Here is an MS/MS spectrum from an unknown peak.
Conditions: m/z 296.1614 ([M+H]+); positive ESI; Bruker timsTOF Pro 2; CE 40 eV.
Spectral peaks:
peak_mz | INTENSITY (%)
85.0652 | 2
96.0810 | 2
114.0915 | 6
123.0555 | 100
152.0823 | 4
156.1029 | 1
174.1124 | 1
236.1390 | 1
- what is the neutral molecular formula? C14H21N3O4
- Name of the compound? 3-[1-(5-ethyl-1H-pyrazol-3-yl)-N-[(oxolan-2-yl)methyl]formamido]propanoic acid
- SMILES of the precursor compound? CCc1cc(C(=O)N(CCC(=O)O)CC2CCCO2)n[nH]1
